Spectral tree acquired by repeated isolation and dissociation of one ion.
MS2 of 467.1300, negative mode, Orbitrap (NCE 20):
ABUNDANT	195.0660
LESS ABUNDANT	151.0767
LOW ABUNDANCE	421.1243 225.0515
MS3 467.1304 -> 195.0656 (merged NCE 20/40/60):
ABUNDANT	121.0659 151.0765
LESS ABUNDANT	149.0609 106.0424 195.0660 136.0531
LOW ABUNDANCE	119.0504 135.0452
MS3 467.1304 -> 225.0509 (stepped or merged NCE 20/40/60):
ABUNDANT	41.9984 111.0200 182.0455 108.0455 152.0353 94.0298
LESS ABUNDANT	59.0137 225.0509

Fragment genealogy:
C20H23N2O11- -(C10H12N2O7)-> C10H11O4-
C20H23N2O11- -(C11H14O6)-> C9H9N2O5-
ADDUCT	[M+HCOO]-
FORMULA	C19H22N2O9
NP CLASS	Carbohydrates / Nucleosides
SMILES	COc1cc(C)c(C(=O)OC2C(O)C(CO)OC2n2ccc(=O)[nH]c2=O)c(OC)c1
NAME	kipukasin E
REPORTED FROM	Aspergillus versicolor
